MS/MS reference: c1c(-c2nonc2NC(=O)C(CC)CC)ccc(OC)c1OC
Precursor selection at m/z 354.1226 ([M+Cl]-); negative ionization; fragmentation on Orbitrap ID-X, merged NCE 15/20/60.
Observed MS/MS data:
41.9980 | 279 [CNO-] / 139.0869 | 73 / 155.0819 | 71 / 318.1457 | 999 [C16H20N3O4-]
